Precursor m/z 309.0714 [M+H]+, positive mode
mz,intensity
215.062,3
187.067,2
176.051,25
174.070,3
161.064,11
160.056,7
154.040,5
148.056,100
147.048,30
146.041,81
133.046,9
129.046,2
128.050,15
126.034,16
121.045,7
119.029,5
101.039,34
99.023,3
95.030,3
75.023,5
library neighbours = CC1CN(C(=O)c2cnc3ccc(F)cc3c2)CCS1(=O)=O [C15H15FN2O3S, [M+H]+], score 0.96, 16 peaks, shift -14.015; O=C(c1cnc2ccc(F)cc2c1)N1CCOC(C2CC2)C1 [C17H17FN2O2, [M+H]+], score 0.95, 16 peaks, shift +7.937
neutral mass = 308.0631
formula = C14H13FN2O3S
groups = amide; sulfone; benzene ring; pyridine; aryl fluoride
smiles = O=C(c1cnc2ccc(F)cc2c1)N1CCS(=O)(=O)CC1
name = 4-(6-fluoroquinoline-3-carbonyl)-1lambda6-thiomorpholine-1,1-dione
instrument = Bruker timsTOF Pro 2
collision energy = 60 eV
ccs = 168.0
